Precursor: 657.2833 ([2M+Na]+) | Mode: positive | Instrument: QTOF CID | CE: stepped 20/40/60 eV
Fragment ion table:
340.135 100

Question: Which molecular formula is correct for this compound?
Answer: C13H18F3N5O
